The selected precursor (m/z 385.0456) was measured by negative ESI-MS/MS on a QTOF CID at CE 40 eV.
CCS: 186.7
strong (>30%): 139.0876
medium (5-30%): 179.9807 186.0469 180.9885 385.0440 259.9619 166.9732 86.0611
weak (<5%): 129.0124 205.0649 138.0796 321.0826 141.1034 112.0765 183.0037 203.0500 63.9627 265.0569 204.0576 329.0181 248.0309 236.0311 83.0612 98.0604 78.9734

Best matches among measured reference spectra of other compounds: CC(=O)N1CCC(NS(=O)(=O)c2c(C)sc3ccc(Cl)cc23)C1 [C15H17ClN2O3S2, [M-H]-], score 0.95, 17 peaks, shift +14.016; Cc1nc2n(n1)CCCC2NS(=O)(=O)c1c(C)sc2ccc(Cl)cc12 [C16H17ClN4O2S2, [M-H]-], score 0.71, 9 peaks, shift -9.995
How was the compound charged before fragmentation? [M-H]-
What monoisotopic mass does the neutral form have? 386.0526
Elemental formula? C16H19ClN2O3S2
Write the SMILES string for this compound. CCC(=O)N1CCC(NS(=O)(=O)c2c(C)sc3ccc(Cl)cc23)C1
